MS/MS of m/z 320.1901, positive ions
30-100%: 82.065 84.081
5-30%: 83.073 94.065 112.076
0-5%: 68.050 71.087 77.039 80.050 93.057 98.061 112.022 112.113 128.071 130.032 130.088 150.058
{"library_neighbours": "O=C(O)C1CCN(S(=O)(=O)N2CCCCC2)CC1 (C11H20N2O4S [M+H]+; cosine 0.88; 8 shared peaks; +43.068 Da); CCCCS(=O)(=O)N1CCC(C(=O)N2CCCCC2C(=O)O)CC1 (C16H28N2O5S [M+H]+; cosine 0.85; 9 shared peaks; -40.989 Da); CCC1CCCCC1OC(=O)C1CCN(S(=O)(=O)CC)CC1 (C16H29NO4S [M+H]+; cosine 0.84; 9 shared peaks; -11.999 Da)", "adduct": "[M+H]+", "neutral_mass": "319.1817", "candidate_formulas": "C16H25N5S (-0.8 ppm), C13H23F2N5O2 (+2.6 ppm), C15H29NO4S (+3.4 ppm); 17 CHNOPSFCl formulas within 10 ppm", "formula": "C15H29NO4S", "fragments": "94.065 C6H8N+, 84.081 C5H10N+, 82.065 C5H8N+", "diagnostic_ions": "84.081 = tetrahydropyridinium (piperidine type)", "groups": "ester, sulfonamide, piperidine", "smiles": "C1CC(C(=O)OCC(C)(C)C)CCN1S(=O)(=O)CCCC", "instrument": "Bruker timsTOF Pro 2", "collision_energy": "60 eV", "ccs": "179.6"}
